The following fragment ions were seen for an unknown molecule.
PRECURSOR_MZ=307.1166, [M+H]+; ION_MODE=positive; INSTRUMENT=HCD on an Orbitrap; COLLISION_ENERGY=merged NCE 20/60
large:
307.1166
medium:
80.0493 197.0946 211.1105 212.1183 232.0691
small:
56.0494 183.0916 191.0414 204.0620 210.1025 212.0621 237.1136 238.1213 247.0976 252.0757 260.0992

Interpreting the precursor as [M+H]+ gives M = 307.1166 - 1.0073, i.e. 306.1093 Da.
There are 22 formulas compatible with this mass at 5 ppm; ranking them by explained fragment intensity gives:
C15H13F3N4 +0.3 ppm, 88%
C10H19FN6S2 -1.1 ppm, 81%
C10H11FN10O -2.6 ppm, 77%
C9H15FN6O5 +1.7 ppm, 76%
Flag: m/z 238.1213 has no C10H19FN6S2-derived formula; C15H13F3N4 gives C14H14N4+.
Preferred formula C15H13F3N4 -- +0.3 ppm, RDBE 10, strongest fragment support.
What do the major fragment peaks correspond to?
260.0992 C14H12F2N3+, loss of CH2FN
238.1213 C14H14N4+, loss of CF3
237.1136 C14H13N4+, loss of CHF3
Possible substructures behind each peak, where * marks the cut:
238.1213 *c1nn2c(NC)cc(C)nc2c1-c1ccccc1
237.1136 *c1nn2c(NC)cc(C)nc2c1-c1ccccc1
The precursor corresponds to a C15H13F3N4 species with structure c1ccccc1-c1c(C(F)(F)F)nn2c(NC)cc(C)nc12.
